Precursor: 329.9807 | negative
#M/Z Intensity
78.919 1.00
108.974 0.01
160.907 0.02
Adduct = [M-H]-
Formula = C12H14BrNO3S
Fragments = 78.919 Br-
Diagnostic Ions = 78.919 = bromide
Smiles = C1(C(=O)O)C(C)CCCN1C(=O)c1sccc1Br
Instrument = Bruker timsTOF Pro 2
Collision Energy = 60 eV
Ccs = 162.8
